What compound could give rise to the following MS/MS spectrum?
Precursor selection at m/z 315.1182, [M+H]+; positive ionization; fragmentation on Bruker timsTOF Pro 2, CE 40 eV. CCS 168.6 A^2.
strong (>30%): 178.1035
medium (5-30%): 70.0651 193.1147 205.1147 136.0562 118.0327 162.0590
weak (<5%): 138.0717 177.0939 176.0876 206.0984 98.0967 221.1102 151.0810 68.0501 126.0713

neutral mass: 314.1100
fragments: 193.1147 C11H14FN2+, 178.1035 C11H13FN+, 70.0651 C4H8N+
formula: C14H19FN2O3S
rdbe: 6
smiles: CCS(=O)(=O)NC1CCCN(c2cc(C)ccc2F)C1=O
